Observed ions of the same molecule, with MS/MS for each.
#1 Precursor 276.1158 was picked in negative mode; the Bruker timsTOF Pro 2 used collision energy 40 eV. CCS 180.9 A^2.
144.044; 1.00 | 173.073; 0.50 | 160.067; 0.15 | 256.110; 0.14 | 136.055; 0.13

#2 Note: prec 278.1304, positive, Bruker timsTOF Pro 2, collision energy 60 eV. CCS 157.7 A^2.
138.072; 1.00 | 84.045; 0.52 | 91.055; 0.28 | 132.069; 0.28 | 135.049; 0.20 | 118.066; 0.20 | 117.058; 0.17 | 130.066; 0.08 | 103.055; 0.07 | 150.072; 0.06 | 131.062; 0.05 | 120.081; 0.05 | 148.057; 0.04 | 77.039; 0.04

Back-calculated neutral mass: 277.1231 from 276.1158 as [M-H]-, 277.1231 from 278.1304 as [M+H]+.
- Write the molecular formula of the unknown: C14H16FN3O2
- Fragment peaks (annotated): from the [M+H]+ precursor, 150.072 C9H9FN+; 138.072 C8H9FN+; 135.049 C8H6FN+; 91.055 C7H7+; 84.045 C4H6NO+
- Compound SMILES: O=C1CCC(C(=O)Nc2ccc3c(c2F)CCNC3)N1
